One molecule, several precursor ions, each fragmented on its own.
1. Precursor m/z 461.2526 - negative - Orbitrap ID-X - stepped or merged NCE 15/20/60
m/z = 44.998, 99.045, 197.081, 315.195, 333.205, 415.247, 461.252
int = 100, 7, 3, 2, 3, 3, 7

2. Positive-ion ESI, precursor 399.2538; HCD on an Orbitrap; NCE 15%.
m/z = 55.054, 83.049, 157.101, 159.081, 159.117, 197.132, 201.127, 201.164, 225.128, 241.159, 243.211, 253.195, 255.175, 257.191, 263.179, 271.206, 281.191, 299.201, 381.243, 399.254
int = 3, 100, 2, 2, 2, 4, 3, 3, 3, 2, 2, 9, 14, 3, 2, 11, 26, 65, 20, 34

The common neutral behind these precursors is 416.2544 from 461.2526 as [M+HCOO]-; 416.2571 from 399.2538 as [M+H-H2O]+.
formula: C25H36O5
fragments: from the [M+HCOO]- precursor, 415.247 C25H35O5-; 333.205 C20H29O4-; 99.045 C5H7O2-; 44.998 CHO2-
class: Prenol lipids / Diterpenoids
np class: Terpenoids > Sesquiterpenoids > Bisabolane sesquiterpenoids
smiles: CC(C)=CCCC1(C)C=CC(OC(=O)C=C(C)C)C(C)(O)C=CC(=O)C(CO)=CC1
name: vibsanin B
main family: Adoxaceae
